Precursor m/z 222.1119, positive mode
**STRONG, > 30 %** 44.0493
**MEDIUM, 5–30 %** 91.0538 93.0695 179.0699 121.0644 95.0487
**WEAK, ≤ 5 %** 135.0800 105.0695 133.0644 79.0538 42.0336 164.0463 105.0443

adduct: [M+H]+
neutral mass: 221.1052
candidate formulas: C7H16ClN5O (+1.3 ppm), C10H17F2NS (-1.6 ppm), C12H15NO3 (-2.6 ppm); 4 CHNOPSFCl formulas within 5 ppm
formula: C12H15NO3
diagnostic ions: 91.0538 = benzyl/tropylium
np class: Alkaloids; Tyrosine alkaloids; Amarylidaceae alkaloids
groups: methoxy; tertiary amine; benzene ring
smiles: COc1c2c(cc3c1OCO3)CCN(C)C2
name: Hydrocotarnine
instrument: Orbitrap ID-X
collision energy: 60% (normalized)
